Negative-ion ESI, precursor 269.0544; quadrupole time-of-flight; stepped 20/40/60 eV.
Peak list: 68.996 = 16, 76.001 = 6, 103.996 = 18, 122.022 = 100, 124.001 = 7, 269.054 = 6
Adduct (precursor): [M-H]-. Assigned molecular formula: C12H9F3N2O2. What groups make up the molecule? amide; benzene ring; trifluoromethyl. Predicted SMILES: O=C(NCC(F)(F)F)c1cc(-c2ccccc2)no1.
